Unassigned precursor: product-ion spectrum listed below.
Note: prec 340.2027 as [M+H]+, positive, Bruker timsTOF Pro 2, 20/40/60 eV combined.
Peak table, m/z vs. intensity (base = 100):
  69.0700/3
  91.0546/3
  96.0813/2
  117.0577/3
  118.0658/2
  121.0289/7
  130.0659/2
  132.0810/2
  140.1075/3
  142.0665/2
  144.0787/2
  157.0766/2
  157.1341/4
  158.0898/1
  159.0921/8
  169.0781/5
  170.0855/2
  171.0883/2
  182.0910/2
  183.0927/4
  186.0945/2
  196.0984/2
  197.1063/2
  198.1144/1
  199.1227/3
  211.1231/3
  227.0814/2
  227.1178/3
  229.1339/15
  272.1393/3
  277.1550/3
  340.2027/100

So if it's [M+H]+, the molecule itself is 340.2027 - 1.0073 = 339.1954 Da.
29 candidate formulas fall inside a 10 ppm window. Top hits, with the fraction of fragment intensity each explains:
C13H25N9S +0.2 ppm, 67%
C20H25N3O2 +2.2 ppm, 82%
C13H22FN9O +6.7 ppm, 82%
Tie-break: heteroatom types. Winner C20H25N3O2 (+2.2 ppm, RDBE 10); runner-up C13H22FN9O needs more element kinds.
The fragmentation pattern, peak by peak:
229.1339 C14H17N2O+, loss of C6H9NO
199.1227 C13H15N2+, loss of C7H11NO2
183.0927 C12H11N2+, loss of C8H15NO2
169.0781 C11H9N2+, loss of C9H17NO2
159.0921 C10H11N2+, loss of C10H15NO2
121.0289 C7H5O2+, loss of C13H21N3
69.0700 C5H9+, loss of C15H17N3O2
Structure: Cc1ccccc1-n1nccc1C1OCCC1C(=O)NC(C)C1CC1 (C20H25N3O2).
